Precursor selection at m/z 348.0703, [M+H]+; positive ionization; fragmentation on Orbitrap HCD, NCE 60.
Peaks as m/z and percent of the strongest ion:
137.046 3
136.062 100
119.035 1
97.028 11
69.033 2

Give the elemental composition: C10H14N5O7P. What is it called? 5'-adenylic acid. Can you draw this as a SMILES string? Nc1ncnc2c1ncn2C1OC(COP(=O)(O)O)C(O)C1O.
